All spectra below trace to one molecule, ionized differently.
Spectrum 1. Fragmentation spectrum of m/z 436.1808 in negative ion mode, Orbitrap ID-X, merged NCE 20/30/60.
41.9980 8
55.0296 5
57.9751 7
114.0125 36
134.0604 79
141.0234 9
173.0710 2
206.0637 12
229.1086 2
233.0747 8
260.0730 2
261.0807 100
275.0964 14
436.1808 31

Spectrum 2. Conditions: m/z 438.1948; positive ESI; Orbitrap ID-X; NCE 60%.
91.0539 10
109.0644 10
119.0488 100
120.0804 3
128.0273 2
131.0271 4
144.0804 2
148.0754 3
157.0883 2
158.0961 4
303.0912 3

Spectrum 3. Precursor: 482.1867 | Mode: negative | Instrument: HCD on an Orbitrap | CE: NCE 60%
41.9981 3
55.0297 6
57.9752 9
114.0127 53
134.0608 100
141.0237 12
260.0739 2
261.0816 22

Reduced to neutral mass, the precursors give 437.1881 from 436.1808 as [M-H]-; 437.1875 from 438.1948 as [M+H]+; 437.1885 from 482.1867 as [M+HCOO]-.
Q: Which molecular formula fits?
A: C23H27N5O2S
Q: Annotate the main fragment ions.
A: from the [M+H]+ precursor, 303.0912 C14H15N4O2S+, 158.0961 C11H12N+, 119.0488 C8H7O+, 91.0539 C7H7+
Q: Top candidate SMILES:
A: CCc1cccc(C)c1NC(=O)CSc1nnc(CNC(=O)c2cccc(C)c2)n1C
